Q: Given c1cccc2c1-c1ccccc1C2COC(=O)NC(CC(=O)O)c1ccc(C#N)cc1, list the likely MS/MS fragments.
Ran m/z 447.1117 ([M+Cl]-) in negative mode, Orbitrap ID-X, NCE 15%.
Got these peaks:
189.066 999
215.045 537 = C11H7N2O3-
41.998 78 = CNO-
